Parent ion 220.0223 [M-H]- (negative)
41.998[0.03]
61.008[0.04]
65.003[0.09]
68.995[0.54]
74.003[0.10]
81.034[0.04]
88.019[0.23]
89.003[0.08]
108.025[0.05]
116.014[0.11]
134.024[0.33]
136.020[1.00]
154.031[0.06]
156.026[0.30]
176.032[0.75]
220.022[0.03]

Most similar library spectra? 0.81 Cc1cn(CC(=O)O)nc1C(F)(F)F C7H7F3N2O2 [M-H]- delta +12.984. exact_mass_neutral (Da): 221.0300. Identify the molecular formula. C8H6F3NO3. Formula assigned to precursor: C8H5F3NO3-. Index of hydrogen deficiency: 5. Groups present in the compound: carboxylic acid, pyridine, trifluoromethyl. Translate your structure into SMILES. O=C(O)c1cccn(CC(F)(F)F)c1=O. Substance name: 2-Oxo-1-(2,2,2-trifluoroethyl)-1,2-dihydropyridine-3-carboxylic acid. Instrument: Orbitrap ID-X, MSn scans merged into one pseudo-MS2. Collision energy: merged NCE 15/20/40/60.
